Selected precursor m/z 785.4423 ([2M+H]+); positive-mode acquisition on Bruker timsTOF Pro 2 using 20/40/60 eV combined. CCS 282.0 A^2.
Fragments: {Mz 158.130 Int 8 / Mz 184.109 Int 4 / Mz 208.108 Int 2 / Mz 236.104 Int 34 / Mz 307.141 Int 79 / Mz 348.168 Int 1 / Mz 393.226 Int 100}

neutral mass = 392.2172
formula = C18H28N6O4
fragments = 236.104 C11H14N3O3+; 184.109 C8H14N3O2+; 158.130 C7H16N3O+
smiles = CCN1C(=O)COC(C(=O)N(C)CC(=O)N2CCNCC2)C1c1cnn(C)c1
